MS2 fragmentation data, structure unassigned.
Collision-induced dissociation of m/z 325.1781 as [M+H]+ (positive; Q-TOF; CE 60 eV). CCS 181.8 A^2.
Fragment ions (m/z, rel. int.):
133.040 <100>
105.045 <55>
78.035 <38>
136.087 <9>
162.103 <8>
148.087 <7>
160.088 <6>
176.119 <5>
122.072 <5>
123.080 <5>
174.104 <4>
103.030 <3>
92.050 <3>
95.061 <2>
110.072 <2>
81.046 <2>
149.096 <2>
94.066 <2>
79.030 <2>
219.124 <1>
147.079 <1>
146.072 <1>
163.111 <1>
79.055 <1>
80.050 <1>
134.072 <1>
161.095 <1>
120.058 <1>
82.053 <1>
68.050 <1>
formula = C17H20N6O
groups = amide; nitrile; piperidine
smiles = Cn1cc(C#N)cc1C(=O)N1CCCC(c2n[nH]c(C3CC3)n2)C1
